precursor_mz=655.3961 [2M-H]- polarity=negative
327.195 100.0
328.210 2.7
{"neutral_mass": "328.2012", "formula": "C17H24N6O", "fragments": "327.195 C17H23N6O-", "instrument": "Bruker timsTOF Pro 2", "collision_energy": "20 eV", "ccs": "256.6"}
